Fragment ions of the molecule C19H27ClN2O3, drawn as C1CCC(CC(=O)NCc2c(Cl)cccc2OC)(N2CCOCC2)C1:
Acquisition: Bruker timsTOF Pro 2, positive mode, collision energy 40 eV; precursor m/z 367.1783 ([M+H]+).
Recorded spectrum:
m/z (Th)	Relative intensity
155.0267	26
154.1236	100
127.0316	2
125.0159	7
88.0766	3
Ion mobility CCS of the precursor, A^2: 187.0
